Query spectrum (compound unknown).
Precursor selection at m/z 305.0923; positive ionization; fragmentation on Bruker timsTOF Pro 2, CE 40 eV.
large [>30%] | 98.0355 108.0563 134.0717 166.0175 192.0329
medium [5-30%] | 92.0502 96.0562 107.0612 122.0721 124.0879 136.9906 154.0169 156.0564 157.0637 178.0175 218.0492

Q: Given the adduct [M+H]+, what is the neutral mass? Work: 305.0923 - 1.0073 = 304.0850 Da.
Of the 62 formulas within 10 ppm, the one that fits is C13H13ClN6O (+3.6 ppm, RDBE 10).
Fragment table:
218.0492 C11H9ClN3+, loss of C2H5N3O
192.0329 C9H7ClN3+, loss of C4H7N3O
166.0175 C7H5ClN3+, loss of C6H9N3O
156.0564 C9H6N3+, loss of C4H8ClN3O
134.0717 C7H8N3+, loss of C6H6ClN3O
108.0563 C5H6N3+, loss of C8H8ClN3O
98.0355 C3H4N3O+, loss of C10H10ClN3
Substructures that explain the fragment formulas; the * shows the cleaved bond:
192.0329 *CC(*)CNc1ccc(Cl)c(C#N)n1
166.0175 *CNc1ccc(Cl)c(C#N)n1
134.0717 *CNc1ccc(*)c(C#N)n1
108.0563 *CCC(*)c1ncn[nH]1
What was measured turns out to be N#Cc1nc(NCC2CCC(c3ncn[nH]3)O2)ccc1Cl, i.e. C13H13ClN6O.
